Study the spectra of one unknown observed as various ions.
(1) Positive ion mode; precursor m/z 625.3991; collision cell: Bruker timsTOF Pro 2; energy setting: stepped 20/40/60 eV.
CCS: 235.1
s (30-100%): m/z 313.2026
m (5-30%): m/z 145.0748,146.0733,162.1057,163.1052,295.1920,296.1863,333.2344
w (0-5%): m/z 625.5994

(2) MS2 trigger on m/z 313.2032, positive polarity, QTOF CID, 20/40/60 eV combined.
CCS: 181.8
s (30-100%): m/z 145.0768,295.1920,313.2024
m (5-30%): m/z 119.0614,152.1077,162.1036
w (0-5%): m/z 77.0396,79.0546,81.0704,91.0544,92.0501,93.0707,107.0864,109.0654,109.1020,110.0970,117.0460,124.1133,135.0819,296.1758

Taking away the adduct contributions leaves 312.1959 from 625.3991 as [2M+H]+, 312.1959 from 313.2032 as [M+H]+.
Empirical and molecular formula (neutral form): C18H24N4O. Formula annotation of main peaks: from the [M+H]+ precursor, 295.1920 C18H23N4+, 162.1036 C9H12N3+, 152.1077 C9H14NO+, 145.0768 C9H9N2+, 119.0614 C7H7N2+. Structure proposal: C(=O)(CC1CC2CCC(C1)N2)NCc1cn2c(C)cccc2n1.
